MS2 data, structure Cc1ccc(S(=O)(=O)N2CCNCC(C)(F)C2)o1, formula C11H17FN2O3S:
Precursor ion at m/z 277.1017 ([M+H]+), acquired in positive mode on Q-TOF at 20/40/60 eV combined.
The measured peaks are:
LARGE [>30%]: 175.0541	257.0961	195.0602	277.1020
MEDIUM [5-30%]: 111.0920	97.0286	82.0650	95.0530	144.9958	97.0767	70.0652	84.0808
Ion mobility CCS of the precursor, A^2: 159.4
